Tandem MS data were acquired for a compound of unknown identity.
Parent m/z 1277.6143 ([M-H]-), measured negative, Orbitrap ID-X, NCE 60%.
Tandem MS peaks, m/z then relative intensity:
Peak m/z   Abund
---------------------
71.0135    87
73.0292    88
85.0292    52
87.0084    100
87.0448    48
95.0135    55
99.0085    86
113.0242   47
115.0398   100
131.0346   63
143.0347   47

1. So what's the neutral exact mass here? 1278.6245
2. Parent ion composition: C61H97O28-
3. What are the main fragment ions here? 115.0398 C5H7O3-, 99.0085 C4H3O3-, 87.0084 C3H3O3-, 73.0292 C3H5O2-, 71.0135 C3H3O2-
4. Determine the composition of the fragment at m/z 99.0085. C4H3O3-
5. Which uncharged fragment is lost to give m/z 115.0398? C56H90O25
6. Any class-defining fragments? 113.0242 = hexuronic-acid or hexose ring fragment
7. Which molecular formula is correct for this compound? C61H98O28
8. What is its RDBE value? 13
9. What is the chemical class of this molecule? Lipids and lipid-like molecules > Prenol lipids > Terpene glycosides
10. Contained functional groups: carboxylic acid; ester; alcohol; glycoside
11. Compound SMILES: CC(=O)OC1CC2(C)C3(C)CCC4C(C)(C)C(OC5OC(C(=O)O)C(O)C(OC6OC(CO)C(O)C(O)C6OC6OC(C)C(O)C(O)C6OC6OCC(O)(CO)C6O)C5OC5OC(CO)C(O)C(O)C5O)CCC4(C)C3CCC23OCC12CCC(C)(C)CC23
